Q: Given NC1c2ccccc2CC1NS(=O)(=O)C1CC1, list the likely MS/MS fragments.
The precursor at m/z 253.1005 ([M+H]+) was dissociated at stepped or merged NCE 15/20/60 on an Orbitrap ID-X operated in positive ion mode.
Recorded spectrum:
41.0385 0.04 [C3H5+]
103.0538 0.84 [C8H7+]
130.0649 1.00 [C9H8N+]
131.0727 0.06 [C9H9N+]
132.0805 0.02 [C9H10N+]
146.0598 0.04
236.0741 0.91 [C12H14NO2S+]
253.1008 0.02 [C12H17N2O2S+]
